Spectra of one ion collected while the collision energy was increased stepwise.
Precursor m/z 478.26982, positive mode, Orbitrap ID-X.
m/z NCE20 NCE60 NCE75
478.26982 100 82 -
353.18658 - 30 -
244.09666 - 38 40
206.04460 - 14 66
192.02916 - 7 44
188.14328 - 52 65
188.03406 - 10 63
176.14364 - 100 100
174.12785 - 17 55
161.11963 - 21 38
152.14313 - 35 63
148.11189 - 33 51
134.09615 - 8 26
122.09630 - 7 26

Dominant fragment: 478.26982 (C28H36N3O4+) at low energy, 176.14364 (C12H18N+) at high energy.
- Give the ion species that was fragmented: [M+H]+
- Assign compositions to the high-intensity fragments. 353.18658 C21H25N2O3+, 244.09666 C14H14NO3+, 188.14328 C13H18N+, 188.03406 C10H6NO3+, 176.14364 C12H18N+, 174.12785 C12H16N+, 161.11963 C11H15N+, 152.14313 C10H18N+
- Top-ranked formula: C28H35N3O4
- What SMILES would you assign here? CC1CCN2CC34CC5(C(=O)Nc6c5ccc5c6C(=O)CC(C)(C)O5)C(C)(C)C3CC12C(=O)N4C
